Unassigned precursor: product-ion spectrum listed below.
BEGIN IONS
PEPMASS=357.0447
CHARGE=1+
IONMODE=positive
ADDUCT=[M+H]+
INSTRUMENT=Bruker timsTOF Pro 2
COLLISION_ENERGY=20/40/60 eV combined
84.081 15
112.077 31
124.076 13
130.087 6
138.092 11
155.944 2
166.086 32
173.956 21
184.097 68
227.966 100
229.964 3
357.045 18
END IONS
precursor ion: C14H18BrN2O4+
diagnostic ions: 84.081 = tetrahydropyridinium (piperidine type)
formula: C14H17BrN2O4
rdbe: 7
smiles: C(=O)(CCn1cc(Br)ccc1=O)N1CCCC(C(=O)O)C1
